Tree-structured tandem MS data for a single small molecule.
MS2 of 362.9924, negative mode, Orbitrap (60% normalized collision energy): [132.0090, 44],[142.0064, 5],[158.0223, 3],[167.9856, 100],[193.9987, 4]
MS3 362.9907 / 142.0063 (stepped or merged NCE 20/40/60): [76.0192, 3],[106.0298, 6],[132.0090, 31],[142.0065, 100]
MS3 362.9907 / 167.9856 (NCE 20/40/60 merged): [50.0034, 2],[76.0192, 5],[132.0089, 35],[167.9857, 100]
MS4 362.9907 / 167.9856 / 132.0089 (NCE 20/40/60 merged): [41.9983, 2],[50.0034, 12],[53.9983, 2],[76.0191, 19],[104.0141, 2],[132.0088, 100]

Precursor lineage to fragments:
C14H8Cl2F3N2O2-, minus C8H3ClF3NO gives C6H5ClNO-
C14H8Cl2F3N2O2-, minus C7H5ClF3N gives C7H3ClNO2-, minus ClH gives C7H2NO2-
{"adduct": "[M-H]-", "formula": "C14H9Cl2F3N2O2", "class": "Benzenoids > Benzene and substituted derivatives > N-phenylureas", "smiles": "c1c(C(F)(F)F)ccc(Cl)c1NC(=O)Nc1cc(Cl)ccc1O"}
